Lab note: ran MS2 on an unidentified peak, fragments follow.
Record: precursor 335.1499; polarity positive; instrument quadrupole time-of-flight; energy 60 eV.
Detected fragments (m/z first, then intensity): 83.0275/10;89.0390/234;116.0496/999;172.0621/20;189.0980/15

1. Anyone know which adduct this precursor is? [M+H]+
2. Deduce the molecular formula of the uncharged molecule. C19H18N4O2
3. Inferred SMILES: COc1ccccc1-c1noc(CN(C)Cc2ccc(C#N)cc2)n1
